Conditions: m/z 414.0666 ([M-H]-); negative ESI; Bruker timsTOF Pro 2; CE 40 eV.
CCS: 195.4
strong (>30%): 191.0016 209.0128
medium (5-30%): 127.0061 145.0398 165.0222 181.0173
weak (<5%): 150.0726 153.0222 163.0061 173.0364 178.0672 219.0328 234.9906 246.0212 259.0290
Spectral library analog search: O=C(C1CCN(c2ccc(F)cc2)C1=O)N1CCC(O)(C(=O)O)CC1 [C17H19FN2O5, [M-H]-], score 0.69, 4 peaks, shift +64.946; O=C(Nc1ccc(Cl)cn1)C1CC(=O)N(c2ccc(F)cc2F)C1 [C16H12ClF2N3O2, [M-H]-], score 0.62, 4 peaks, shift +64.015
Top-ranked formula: C20H15ClFN3O4
Major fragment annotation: 209.0128 C9H6ClN2O2-, 191.0016 C9H4ClN2O-, 181.0173 C8H6ClN2O-, 165.0222 C8H6ClN2-, 145.0398 C8H5N2O-
Inferred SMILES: O=C(OCc1cc(=O)n2cc(Cl)ccc2n1)C1CCN(c2ccc(F)cc2)C1=O
